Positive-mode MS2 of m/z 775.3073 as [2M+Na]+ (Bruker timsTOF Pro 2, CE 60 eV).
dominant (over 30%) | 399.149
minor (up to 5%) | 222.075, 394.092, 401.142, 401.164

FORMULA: C23H21FN2O2
PRECURSOR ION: C46H42F2N4NaO4+
